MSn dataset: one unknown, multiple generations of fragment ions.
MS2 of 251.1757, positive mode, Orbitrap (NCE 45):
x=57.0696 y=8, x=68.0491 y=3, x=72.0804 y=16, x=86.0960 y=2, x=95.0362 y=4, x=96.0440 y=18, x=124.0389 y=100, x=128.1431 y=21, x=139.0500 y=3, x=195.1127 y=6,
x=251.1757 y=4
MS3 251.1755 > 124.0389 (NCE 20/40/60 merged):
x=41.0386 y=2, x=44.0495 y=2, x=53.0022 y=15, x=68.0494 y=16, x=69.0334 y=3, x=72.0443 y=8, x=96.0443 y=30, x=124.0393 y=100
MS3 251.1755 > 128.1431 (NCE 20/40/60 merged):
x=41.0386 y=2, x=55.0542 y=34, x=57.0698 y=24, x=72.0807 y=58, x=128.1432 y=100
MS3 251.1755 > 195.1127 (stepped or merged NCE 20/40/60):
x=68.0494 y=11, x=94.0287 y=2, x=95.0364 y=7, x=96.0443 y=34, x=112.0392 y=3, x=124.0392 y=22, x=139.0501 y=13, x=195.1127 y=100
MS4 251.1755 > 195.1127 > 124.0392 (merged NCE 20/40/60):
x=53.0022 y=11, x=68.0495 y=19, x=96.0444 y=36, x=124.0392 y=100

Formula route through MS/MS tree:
C14H23N2O2+ -(C8H17N)-> C6H6NO2+
C14H23N2O2+ -(C6H5NO2)-> C8H18N+
C14H23N2O2+ -(C4H8)-> C10H15N2O2+ -(C4H9N)-> C6H6NO2+
Ion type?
[M+H]+
Best-fit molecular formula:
C14H22N2O2
Inferred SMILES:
CC(C)CN(CC(C)C)C(=O)c1cncc(O)c1
